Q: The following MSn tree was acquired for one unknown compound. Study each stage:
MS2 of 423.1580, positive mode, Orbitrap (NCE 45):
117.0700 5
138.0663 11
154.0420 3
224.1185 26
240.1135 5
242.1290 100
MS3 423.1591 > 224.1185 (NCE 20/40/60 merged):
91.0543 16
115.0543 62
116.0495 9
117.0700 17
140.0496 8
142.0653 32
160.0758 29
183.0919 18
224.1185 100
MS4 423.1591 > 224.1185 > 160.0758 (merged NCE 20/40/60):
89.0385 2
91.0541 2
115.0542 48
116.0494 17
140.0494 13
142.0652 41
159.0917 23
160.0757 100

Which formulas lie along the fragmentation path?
C23H24ClN4O2+ -(C9H10ClNO2)-> C14H14N3+
1. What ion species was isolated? [M+H]+
2. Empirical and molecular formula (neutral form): C23H23ClN4O2
3. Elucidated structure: Cc1ccc(NC(=O)COc2cc(C)nc(N3CCc4ccccc4C3)n2)c(Cl)c1
